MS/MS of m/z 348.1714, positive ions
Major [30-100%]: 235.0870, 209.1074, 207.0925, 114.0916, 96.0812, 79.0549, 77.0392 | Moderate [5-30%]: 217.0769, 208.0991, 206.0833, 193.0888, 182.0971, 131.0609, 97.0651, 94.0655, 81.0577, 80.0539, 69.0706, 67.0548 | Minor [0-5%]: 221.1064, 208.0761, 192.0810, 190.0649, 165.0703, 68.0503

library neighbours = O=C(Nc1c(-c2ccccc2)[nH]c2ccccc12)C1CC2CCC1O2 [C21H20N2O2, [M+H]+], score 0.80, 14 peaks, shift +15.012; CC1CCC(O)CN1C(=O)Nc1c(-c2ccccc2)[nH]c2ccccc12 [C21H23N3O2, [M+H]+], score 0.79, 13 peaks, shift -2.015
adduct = [M+H]+
candidate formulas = C15H27Cl2N5 (-0.7 ppm), C21H21N3O2 (+2.2 ppm), C13H25F4N3OS (-3.8 ppm), C16H21F4N3O (+5.9 ppm), C16H19F2N7 (-8.3 ppm); 52 CHNOPSFCl formulas within 10 ppm
formula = C21H21N3O2
fragments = 209.1074 C14H13N2+, 96.0812 C6H10N+, 79.0549 C6H7+
smiles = O=C(Nc1c(-c2ccccc2)[nH]c2ccccc12)N1CC2C(CO)C2C1
name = (1R,5S,6R)-6-(hydroxymethyl)-N-(2-phenyl-1H-indol-3-yl)-3-azabicyclo[3.1.0]hexane-3-carboxamide
instrument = Bruker timsTOF Pro 2
collision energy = 40 eV
ccs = 187.7
